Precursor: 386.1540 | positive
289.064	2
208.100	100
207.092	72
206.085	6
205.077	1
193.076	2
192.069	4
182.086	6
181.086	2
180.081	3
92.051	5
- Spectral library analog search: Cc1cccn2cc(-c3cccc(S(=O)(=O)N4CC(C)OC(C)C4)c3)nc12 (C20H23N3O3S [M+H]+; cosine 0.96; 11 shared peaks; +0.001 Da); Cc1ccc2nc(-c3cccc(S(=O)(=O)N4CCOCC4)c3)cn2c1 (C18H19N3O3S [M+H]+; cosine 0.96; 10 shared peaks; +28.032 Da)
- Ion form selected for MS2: [M+H]+
- Exact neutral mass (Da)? 385.1460
- Possible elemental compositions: C15H26F3N3OS2 (-0.6 ppm), C20H23N3O3S (+1.8 ppm), C22H21F2NO3 (-5.8 ppm); 104 CHNOPSFCl formulas within 10 ppm
- Identify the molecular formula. C20H23N3O3S
- SMILES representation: Cc1ccn2cc(-c3cccc(S(=O)(=O)N4CC(C)OC(C)C4)c3)nc2c1
- Instrument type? Bruker timsTOF Pro 2
- Which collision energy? 60 eV
- CCS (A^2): 203.6
